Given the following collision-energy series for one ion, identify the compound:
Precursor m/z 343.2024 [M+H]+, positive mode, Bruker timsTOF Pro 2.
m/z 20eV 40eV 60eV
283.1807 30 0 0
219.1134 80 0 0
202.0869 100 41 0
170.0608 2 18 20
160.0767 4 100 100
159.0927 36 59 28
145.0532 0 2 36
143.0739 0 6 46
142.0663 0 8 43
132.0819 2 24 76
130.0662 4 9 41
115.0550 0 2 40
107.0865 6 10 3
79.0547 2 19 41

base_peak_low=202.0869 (C12H12NO2+); base_peak_high=160.0767 (C10H10NO+)
FRAGMENTS: 283.1807 C18H23N2O+, 219.1134 C12H15N2O2+, 202.0869 C12H12NO2+, 170.0608 C11H8NO+, 160.0767 C10H10NO+, 159.0927 C10H11N2+, 145.0532 C9H7NO+, 143.0739 C10H9N+
FORMULA: C20H26N2O3
SMILES: O=C(CCC1CCCC1)NC(Cc1c[nH]c2ccccc12)C(=O)OC
